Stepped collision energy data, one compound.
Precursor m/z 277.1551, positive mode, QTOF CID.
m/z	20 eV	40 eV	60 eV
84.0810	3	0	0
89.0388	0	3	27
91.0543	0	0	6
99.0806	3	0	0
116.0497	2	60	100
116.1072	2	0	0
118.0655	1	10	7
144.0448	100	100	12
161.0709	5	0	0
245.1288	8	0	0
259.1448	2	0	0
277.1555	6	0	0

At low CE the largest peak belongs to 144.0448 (C9H6NO+); by high CE, 116.0497 (C8H6N+) is largest.
- Which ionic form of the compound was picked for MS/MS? [M+H]+
- Peak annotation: 144.0448 C9H6NO+; 118.0655 C8H8N+; 116.0497 C8H6N+
- Elemental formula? C15H20N2O3
- Which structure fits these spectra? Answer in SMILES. COCC(C)(CCO)NC(=O)c1ccc2[nH]ccc2c1
